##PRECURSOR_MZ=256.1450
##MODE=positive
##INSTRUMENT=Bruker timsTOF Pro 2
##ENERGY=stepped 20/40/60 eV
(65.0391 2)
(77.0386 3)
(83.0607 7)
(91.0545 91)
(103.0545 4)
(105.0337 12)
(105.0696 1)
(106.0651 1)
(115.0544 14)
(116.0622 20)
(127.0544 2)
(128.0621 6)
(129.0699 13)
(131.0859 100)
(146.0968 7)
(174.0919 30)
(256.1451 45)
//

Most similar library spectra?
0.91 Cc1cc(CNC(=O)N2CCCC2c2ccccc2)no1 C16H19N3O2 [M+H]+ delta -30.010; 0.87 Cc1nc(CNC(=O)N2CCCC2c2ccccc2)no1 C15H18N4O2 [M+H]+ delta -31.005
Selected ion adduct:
[M+H]+
Which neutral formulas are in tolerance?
C7H19ClFN7 (+1.1 ppm), C15H17N3O (+2.2 ppm), C11H23ClFNO2 (-9.5 ppm); 11 CHNOPSFCl formulas within 10 ppm
Composition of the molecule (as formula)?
C15H17N3O
Functional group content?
benzene ring, pyrrolidine
2D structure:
c1ccc(C2CCCN2c2nc(C3CC3)no2)cc1
